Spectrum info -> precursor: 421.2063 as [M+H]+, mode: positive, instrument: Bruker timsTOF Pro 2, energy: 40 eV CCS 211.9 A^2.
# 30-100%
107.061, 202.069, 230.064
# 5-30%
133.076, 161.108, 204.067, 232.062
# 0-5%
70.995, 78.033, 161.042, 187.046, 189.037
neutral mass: 420.1984
candidate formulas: C24H28N4OS (+1.5 ppm), C19H23F3N8 (-1.8 ppm), C16H27ClF2N8O (+6.1 ppm), C22H38Cl2OS (-7.2 ppm); 130 CHNOPSFCl formulas within 10 ppm
formula: C24H28N4OS
fragments: 230.064 C13H12NOS+, 202.069 C12H12NS+, 161.108 C10H13N2+, 133.076 C8H9N2+, 107.061 C6H7N2+
rdbe: 13
smiles: Cc1ccc(-c2nc(C)c(C(=O)N(C)C3CCN(c4ccccn4)CC3)s2)c(C)c1
